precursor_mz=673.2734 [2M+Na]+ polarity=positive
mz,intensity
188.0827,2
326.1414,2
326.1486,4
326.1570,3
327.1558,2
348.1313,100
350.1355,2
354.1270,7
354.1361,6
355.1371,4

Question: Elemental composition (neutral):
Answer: C18H19N3O3
Question: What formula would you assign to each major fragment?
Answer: 348.1313 C18H19N3NaO3+
Question: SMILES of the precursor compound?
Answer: C1CCC(c2cc(C)no2)N1C(=O)C(C)Oc1ccc(C#N)cc1
Question: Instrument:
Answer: Bruker timsTOF Pro 2
Question: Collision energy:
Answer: 20 eV
Question: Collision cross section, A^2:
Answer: 247.3
